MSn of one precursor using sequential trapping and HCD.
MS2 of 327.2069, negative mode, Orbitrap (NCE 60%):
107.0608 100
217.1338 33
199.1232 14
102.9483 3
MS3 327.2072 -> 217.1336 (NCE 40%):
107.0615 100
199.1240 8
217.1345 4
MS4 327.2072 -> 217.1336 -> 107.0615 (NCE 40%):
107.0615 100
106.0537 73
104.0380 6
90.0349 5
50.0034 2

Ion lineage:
C20H27N2O2- -(C7H10O)-> C13H17N2O- -(C7H10O)-> C6H7N2-
Determine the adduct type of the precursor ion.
[M-H]-
Which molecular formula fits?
C20H28N2O2
Connectivity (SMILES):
O=C(Nc1ccccc1NC(=O)C1CCCCC1)C1CCCCC1
